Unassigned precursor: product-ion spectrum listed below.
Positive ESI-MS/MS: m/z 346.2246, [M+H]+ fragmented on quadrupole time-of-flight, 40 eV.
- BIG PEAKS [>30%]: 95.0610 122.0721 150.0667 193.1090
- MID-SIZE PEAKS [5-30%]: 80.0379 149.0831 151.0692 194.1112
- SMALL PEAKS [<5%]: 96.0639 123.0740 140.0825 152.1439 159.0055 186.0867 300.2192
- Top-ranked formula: C18H27N5O2
- Annotated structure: CN(C)c1cnc(C(=O)N2CCNC(=O)C2CC2CCCCC2)cn1
- Molecule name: 3-(cyclohexylmethyl)-4-[5-(dimethylamino)pyrazine-2-carbonyl]piperazin-2-one
